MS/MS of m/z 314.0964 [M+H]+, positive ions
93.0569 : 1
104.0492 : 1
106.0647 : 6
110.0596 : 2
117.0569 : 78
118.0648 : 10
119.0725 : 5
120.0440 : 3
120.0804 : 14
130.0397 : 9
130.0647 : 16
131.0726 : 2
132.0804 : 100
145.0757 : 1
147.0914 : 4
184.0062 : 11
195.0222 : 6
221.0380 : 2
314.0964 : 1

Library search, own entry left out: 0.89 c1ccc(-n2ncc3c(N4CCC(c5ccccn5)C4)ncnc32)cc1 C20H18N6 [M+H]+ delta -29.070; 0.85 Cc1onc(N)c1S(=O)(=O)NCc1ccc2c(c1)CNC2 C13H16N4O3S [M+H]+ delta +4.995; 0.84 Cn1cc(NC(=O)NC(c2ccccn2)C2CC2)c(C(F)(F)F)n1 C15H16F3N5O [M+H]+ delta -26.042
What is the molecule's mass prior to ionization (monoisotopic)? 313.0885
Best-fit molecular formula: C16H15N3O2S
Assign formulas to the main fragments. 132.0804 C9H10N+, 130.0647 C9H8N+, 120.0804 C8H10N+, 118.0648 C8H8N+, 117.0569 C8H7N+
Structure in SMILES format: O=S1(=O)N=C(N2CCC(c3ccccn3)C2)c2ccccc21
MS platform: Orbitrap ID-X
Which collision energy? NCE 60%
